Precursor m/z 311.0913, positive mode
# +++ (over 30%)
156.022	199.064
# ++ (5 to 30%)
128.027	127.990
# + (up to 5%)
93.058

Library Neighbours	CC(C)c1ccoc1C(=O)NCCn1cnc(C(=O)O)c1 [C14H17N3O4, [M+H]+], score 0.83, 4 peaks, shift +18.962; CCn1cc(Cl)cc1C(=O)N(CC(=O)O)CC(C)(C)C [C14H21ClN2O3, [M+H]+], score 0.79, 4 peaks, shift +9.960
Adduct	[M+H]+
Formula	C13H15ClN4O3
Fragments	199.064 C9H12ClN2O+; 156.022 C7H7ClNO+; 128.027 C6H7ClN+; 127.990 C5H3ClNO+
Smiles	c1(Cl)cc(C(=O)NCCn2cnc(C(=O)O)c2)n(CC)c1
Instrument	Bruker timsTOF Pro 2
Collision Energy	40 eV
Ccs	173.2
